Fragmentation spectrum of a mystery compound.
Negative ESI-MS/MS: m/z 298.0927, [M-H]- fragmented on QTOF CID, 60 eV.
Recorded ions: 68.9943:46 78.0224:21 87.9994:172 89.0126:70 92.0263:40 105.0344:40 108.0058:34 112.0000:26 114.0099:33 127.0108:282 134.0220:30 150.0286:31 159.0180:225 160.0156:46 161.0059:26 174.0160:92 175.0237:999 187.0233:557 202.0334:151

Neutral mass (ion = [M-H]-): 298.0927 + 1.0073 = 299.1000 Da.
33 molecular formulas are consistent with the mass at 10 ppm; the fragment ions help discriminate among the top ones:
C7H18FN7OS2 +0.5 ppm, 94%
C12H12F3N5O +1.9 ppm, 99%
C14H18FNO3S +2.8 ppm, 97%
C10H17N7S2 +4.3 ppm, 96%
C8H19FN5O2PS +6.2 ppm, 96%
C12H12F3N5O accounts for m/z 68.9943 as CF3-, something the runner-up C14H18FNO3S cannot do.
With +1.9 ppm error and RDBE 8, C12H12F3N5O fits the fragments better than the alternatives.
Explaining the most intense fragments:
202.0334 C6H3F3N5-, loss of C6H8O
187.0233 C6H2F3N4-, loss of C6H9NO
68.9943 CF3-, loss of C11H11N5O
Observed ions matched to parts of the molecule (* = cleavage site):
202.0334 *Nc1ccc2nnc(C(F)(F)F)n2n1
187.0233 *c1ccc2nnc(C(F)(F)F)n2n1
68.9943 *C(F)(F)F
Hit: [(1R,4S)-4-{[3-(trifluoromethyl)-[1,2,4]triazolo[4,3-b]pyridazin-6-yl]amino}cyclopent-2-en-1-yl]methanol, C12H12F3N5O, C(O)C1C=CC(Nc2ccc3nnc(C(F)(F)F)n3n2)C1
Stereochemistry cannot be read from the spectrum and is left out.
